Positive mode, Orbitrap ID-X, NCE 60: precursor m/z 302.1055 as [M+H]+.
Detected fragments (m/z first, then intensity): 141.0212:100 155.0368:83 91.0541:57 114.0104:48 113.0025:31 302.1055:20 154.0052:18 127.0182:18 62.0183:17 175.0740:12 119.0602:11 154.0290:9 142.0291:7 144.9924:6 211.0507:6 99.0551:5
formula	C16H16ClN3O
smiles	O=C1CN(c2ccncc2Cl)CCN1Cc1ccccc1
